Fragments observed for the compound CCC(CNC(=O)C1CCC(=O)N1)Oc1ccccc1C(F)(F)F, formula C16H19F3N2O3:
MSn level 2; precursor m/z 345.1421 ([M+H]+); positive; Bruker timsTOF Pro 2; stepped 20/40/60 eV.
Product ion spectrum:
ABUNDANT	84.0446 [C4H6NO+] 183.1133 [C9H15N2O2+] 194.0985 231.1138 285.1236 [C16H17N2O3+]
LESS ABUNDANT	72.0809 [C4H10N+] 100.0761 [C5H10NO+] 110.9901 120.0455 129.0665 [C5H9N2O2+] 132.0451 174.0915 [C11H12NO+] 305.1295 [C16H18FN2O3+]
LOW ABUNDANCE	113.0696 [C5H9N2O+]
